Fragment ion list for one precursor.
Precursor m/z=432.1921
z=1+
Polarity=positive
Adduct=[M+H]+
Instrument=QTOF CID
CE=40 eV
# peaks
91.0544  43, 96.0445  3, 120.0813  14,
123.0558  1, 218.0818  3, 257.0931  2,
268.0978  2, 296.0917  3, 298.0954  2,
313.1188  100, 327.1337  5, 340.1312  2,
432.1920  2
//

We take [M+H]+, so the intact neutral weighs 432.1921 - 1.0073 = 431.1848 Da.
136 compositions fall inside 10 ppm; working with C25H25N3O4 (+0.7 ppm; RDBE 15).
Major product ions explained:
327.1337 C18H19N2O4+, loss of C7H7N
313.1188 C17H17N2O4+, loss of C8H9N
296.0917 C17H14NO4+, loss of C8H12N2
120.0813 C8H10N+, loss of C17H16N2O4
91.0544 C7H7+, loss of C18H19N3O4; benzyl/tropylium
Taken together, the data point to COc1cc(C=Cc2nc3c(c(=O)[nH]2)CN(Cc2ccccc2)CC3)cc2c1OCCO2 (C25H25N3O4).
Stereo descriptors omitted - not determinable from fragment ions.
